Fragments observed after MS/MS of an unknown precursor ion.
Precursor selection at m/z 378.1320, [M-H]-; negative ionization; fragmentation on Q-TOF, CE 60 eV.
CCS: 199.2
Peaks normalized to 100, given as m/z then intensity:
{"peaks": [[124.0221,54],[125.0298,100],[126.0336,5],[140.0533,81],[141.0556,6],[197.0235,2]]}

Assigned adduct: [M-H]-. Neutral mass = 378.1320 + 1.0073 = 379.1393 Da.
Of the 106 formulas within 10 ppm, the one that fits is C18H25N3O2S2 (+1.2 ppm, RDBE 8).
Here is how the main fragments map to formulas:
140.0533 C7H10NS-, loss of C11H14N2O2S
125.0298 C6H7NS-, loss of C12H17N2O2S
124.0221 C6H6NS-, loss of C12H18N2O2S
Annotation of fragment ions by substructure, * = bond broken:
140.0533 *c1nc(C(C)(C)C)cs1
Annotated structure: N-[(4-tert-butyl-1,3-thiazol-2-yl)methyl]-1-methyl-1,2,3,4-tetrahydroquinoline-7-sulfonamide (C18H25N3O2S2), CN1CCCc2ccc(S(=O)(=O)NCc3nc(C(C)(C)C)cs3)cc21
